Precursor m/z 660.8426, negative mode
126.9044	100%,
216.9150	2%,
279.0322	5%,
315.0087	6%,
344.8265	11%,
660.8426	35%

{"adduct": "[M-H]-", "formula": "C22H14Cl2I2N2O2", "fragments": "344.8265 C6H3I2O-; 315.0087 C16H9Cl2N2O-; 279.0322 C16H8ClN2O-; 126.9044 I-", "groups": "amide, phenol, nitrile, benzene ring, aryl chloride", "name": "Closantel", "smiles": "Cc1cc(C(C#N)c2ccc(Cl)cc2)c(Cl)cc1NC(=O)c1cc(I)cc(I)c1O", "instrument": "Orbitrap ID-X", "collision_energy": "NCE 20/45/60 merged"}
